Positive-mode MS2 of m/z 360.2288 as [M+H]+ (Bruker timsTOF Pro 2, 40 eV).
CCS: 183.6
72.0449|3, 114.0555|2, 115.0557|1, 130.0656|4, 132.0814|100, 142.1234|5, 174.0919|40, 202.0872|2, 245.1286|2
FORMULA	C20H29N3O3
FRAGMENTS	174.0919 C11H12NO+, 142.1234 C8H16NO+, 132.0814 C9H10N+, 130.0656 C9H8N+, 72.0449 C3H6NO+
NAME	2-acetyl-N-[2-(2,2-dimethylmorpholin-4-yl)ethyl]-1,2,3,4-tetrahydroisoquinoline-3-carboxamide
SMILES	CC(=O)N1Cc2ccccc2CC1C(=O)NCCN1CCOC(C)(C)C1
